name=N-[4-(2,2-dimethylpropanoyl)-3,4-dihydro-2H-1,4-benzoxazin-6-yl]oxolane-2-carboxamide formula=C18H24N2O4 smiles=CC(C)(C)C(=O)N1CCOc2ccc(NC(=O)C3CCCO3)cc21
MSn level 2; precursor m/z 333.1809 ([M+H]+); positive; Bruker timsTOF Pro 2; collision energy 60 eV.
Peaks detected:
5-30% | 123.0675 [C7H9NO+], 135.0580
above 30% of base peak | 71.0494 [C4H7O+], 121.0765 [C7H9N2+], 134.0605 [C8H8NO+], 149.0712 [C8H9N2O+], 150.0786 [C8H10N2O+], 151.0870 [C8H11N2O+]
